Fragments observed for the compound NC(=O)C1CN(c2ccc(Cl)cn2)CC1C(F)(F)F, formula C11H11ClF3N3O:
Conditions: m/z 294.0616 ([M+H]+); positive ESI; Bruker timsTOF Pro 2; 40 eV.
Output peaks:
111.9958 34
141.0225 15
209.0288 33
229.0346 23
249.0409 42 C10H9ClF3N2+
257.0299 26 C11H8ClF2N2O+
259.0254 71 C11H7ClF3N2+
277.0360 100 C11H9ClF3N2O+
